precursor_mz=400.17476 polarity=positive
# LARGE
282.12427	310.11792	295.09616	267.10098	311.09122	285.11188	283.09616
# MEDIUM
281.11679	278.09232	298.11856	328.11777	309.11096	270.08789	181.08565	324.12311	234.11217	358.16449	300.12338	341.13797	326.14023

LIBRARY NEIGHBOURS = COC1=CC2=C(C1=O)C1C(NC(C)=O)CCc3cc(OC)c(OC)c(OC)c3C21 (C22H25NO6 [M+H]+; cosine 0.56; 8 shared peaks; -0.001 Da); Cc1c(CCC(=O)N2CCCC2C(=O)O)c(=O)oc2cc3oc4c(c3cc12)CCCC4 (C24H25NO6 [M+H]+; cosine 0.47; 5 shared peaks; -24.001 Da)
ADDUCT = [M+H]+
FORMULA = C22H25NO6
FRAGMENTS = 310.11792 C19H18O4+; 295.09616 C18H15O4+; 282.12427 C18H18O3+
RDBE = 11
NP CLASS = Alkaloids; Tyrosine alkaloids; Phenethylisoquinoline alkaloids
SMILES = c1c2c(c(OC)c(OC)c1OC)-c1ccc(OC)c(=O)cc1C(NC(C)=O)CC2
NAME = colchicine
MAIN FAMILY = Colchicaceae
INSTRUMENT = Orbitrap ID-X
COLLISION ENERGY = 45% (normalized)
